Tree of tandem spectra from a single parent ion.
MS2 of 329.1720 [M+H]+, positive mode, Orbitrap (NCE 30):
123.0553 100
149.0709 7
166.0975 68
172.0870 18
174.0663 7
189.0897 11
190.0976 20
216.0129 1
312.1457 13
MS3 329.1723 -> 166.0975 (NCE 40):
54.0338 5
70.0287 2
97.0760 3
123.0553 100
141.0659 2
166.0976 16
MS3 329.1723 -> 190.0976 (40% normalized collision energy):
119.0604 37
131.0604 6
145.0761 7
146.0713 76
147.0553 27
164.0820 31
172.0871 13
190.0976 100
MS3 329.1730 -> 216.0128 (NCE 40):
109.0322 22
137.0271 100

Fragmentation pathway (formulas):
C16H21N6O2+ -(C8H9N3O)-> C8H12N3O+
C16H21N6O2+ -(C6H9N3O)-> C10H12N3O+
{"formula": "C16H20N6O2", "smiles": "Cc1cc(C(=O)N2CCN(c3ncccc3C(N)=O)CC2)n(C)n1"}
